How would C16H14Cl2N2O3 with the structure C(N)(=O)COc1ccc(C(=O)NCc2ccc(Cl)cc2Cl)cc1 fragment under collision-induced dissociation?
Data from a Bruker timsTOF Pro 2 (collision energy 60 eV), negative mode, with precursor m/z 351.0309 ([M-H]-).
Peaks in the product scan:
90.034 3
92.027 100
93.034 30
117.045 10
118.030 11
120.021 3
193.052 3
228.022 3
